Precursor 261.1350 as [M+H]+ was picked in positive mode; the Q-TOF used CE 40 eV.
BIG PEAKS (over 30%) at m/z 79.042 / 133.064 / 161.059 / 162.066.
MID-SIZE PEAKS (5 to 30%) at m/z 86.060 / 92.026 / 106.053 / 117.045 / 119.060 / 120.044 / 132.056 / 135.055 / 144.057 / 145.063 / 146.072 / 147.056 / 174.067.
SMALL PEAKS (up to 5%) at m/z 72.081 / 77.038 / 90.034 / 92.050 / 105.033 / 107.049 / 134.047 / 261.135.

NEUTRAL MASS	260.1273
PRECURSOR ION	C13H17N4O2+
FRAGMENTS	174.067 C9H8N3O+, 162.066 C8H8N3O+, 161.059 C10H9O2+, 146.072 C8H8N3+, 144.057 C8H6N3+, 132.056 C7H6N3+, 86.060 C4H8NO+, 79.042 C5H5N+
DIAGNOSTIC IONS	77.038 = phenyl
FORMULA	C13H16N4O2
RDBE	8
GROUPS	amide; benzene ring
SMILES	CCCNC(=O)COc1cccc(-n2cncn2)c1
